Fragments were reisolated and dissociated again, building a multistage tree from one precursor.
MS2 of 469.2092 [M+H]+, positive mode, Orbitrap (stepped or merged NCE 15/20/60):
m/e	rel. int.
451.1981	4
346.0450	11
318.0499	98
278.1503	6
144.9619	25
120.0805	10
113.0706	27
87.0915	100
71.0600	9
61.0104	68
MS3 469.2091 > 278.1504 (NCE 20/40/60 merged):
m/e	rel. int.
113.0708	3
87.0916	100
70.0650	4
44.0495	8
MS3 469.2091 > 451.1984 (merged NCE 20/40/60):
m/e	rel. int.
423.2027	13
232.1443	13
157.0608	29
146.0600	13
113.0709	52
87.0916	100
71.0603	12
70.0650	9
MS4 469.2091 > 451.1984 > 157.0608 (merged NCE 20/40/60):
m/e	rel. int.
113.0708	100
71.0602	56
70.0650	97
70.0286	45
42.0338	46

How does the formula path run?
C24H29N4O6+ -(C10H9NO3)-> C14H20N3O3+
C24H29N4O6+ -(H2O)-> C24H27N4O5+ -(C18H18N2O2)-> C6H9N2O3+
FORMULA: C24H28N4O6
SMILES: O=C(O)C(Cc1ccccc1)NC(=O)N1CCN(C(=O)NC(Cc2ccccc2)C(=O)O)CC1
